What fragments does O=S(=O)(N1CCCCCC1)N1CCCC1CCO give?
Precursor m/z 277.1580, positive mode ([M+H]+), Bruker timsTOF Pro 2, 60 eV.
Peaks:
70.0661,1.00 C4H8N+
98.0972,0.84 C6H12N+
96.0817,0.53 C6H10N+
79.0549,0.23 C6H7+
150.0228,0.23 C4H8NO3S+
82.0657,0.22 C5H8N+
83.0738,0.15 C5H9N+
81.0710,0.14 C6H9+
77.0393,0.13 C6H5+
94.0656,0.09 C6H8N+
84.0816,0.09 C5H10N+
80.0502,0.07 C5H6N+
68.0498,0.07 C4H6N+
100.1127,0.06 C6H14N+
CCS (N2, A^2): 157.6
